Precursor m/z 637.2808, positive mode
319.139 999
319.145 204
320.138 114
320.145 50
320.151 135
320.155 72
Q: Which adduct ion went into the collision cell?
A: [2M+H]+
Q: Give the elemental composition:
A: C20H18N2O2
Q: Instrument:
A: Bruker timsTOF Pro 2
Q: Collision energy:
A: 40 eV
Q: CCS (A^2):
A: 247.8
